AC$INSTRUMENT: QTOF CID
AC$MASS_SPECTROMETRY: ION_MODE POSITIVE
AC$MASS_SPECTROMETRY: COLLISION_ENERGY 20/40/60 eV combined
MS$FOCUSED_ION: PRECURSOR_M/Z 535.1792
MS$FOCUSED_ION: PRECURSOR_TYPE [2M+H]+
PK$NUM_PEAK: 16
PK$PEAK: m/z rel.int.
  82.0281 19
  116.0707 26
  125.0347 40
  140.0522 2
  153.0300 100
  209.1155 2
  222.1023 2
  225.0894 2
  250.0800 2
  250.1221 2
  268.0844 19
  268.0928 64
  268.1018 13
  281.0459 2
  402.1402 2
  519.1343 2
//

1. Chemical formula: C11H13N3O5
2. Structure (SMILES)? O=C(O)CN(C(=O)Cn1ccc(=O)[nH]c1=O)C1CC1
3. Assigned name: 2-[N-cyclopropyl-2-(2,4-dioxo-1,2,3,4-tetrahydropyrimidin-1-yl)acetamido]acetic acid
